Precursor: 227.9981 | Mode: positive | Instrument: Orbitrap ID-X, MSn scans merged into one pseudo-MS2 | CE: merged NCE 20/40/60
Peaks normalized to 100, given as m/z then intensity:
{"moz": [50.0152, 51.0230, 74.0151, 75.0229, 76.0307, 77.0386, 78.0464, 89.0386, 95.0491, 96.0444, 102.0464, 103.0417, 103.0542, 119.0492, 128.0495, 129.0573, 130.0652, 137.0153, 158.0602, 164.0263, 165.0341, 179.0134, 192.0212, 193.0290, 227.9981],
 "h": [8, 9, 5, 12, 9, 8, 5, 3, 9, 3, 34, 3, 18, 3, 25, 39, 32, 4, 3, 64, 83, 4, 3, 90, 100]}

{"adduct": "[M+H]+", "neutral_mass": "226.9905", "formula": "C10H7Cl2NO", "fragments": "193.0290 C10H8ClNO+, 179.0134 C9H6ClNO+, 165.0341 C9H8ClN+, 164.0263 C9H7ClN+, 130.0652 C9H8N+, 129.0573 C9H7N+, 128.0495 C9H6N+, 77.0386 C6H5+", "rdbe": "7", "name": "Chlorquinaldol", "smiles": "Cc1ccc2c(Cl)cc(Cl)c(O)c2n1"}
